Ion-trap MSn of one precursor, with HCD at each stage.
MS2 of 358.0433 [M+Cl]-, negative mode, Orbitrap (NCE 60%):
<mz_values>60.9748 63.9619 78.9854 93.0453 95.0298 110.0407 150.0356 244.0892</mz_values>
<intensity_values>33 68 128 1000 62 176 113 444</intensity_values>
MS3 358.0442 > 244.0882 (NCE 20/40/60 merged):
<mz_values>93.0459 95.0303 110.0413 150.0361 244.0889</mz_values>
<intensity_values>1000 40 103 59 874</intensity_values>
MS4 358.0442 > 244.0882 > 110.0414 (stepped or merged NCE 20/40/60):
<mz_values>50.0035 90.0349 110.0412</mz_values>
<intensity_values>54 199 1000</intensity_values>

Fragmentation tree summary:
C14H14ClFN3O3S- -(CH3ClO2S)-> C13H11FN3O- -(C7H6N2O)-> C6H5FN-
Q: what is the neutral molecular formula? C14H14FN3O3S. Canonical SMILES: S(C)(=O)(=O)N(CC(=O)Nc1cccnc1)c1cccc(F)c1.
